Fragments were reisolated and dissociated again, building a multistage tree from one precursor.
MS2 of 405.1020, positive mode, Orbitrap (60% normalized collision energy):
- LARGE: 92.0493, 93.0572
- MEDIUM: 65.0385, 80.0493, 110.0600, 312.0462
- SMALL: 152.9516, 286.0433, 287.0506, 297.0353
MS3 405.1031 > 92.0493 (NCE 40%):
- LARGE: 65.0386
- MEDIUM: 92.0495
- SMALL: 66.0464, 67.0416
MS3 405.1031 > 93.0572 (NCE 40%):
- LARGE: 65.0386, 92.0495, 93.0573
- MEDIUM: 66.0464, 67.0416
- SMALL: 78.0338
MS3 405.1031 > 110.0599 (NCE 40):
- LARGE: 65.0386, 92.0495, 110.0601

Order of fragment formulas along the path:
C21H15ClFN6+ -(C15H9ClFN5)-> C6H6N+
adduct: [M+H]+
formula: C21H14ClFN6
smiles: N#Cc1cnc2cnc(NCc3cccnc3)cc2c1Nc1ccc(F)c(Cl)c1
name: Tpl2 Kinase Inhibitor
